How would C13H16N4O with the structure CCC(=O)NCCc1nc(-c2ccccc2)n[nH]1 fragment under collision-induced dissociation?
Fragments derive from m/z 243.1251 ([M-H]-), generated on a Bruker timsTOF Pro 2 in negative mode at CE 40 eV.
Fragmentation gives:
strong (>30%): 158.0726 [C9H8N3-]
medium (5-30%): 115.0433 157.0647 187.0995 [C10H11N4-]
Ion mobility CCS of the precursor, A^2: 161.8
